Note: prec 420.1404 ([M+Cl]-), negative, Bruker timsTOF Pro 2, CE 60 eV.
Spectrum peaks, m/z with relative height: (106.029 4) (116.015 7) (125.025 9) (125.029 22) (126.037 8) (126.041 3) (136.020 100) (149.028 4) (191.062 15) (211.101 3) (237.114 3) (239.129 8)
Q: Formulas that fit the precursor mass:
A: C20H21F2N5O (-1.1 ppm), C19H25F2NO5 (+2.4 ppm), C9H24ClF4N9O (-4.8 ppm), C16H32ClNO5S (+5.3 ppm), C16H25FN5O3P (+8.0 ppm); 78 CHNOPSFCl formulas within 10 ppm
Q: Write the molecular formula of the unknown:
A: C20H21F2N5O
Q: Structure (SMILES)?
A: CC(C(=O)Nc1ccc(F)cc1F)N1CCC(c2nnc3ccccn23)CC1
Q: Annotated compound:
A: N-(2,4-difluorophenyl)-2-(4-{[1,2,4]triazolo[4,3-a]pyridin-3-yl}piperidin-1-yl)propanamide
